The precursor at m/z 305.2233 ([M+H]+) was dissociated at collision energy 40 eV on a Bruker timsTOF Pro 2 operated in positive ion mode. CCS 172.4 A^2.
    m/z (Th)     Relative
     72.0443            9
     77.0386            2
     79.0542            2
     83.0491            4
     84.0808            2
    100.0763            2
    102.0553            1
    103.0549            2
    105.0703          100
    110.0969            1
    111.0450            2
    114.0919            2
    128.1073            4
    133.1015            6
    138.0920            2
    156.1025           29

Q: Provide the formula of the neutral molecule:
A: C18H28N2O2
Q: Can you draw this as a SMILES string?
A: Cc1ccccc1CC(C)NCC1CCC(C(=O)N(C)C)O1
